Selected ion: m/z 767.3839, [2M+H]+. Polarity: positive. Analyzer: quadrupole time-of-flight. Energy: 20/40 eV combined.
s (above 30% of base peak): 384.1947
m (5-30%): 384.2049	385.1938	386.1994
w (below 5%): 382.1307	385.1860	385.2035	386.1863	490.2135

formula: C18H29N3O4S
